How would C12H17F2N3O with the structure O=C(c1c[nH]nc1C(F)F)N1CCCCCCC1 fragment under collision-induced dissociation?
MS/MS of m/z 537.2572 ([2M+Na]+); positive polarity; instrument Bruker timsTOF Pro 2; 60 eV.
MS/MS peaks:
     Product m/z    abundance (%)
---------------------------------
        280.1237              100
        119.0491                5
        105.0704                6
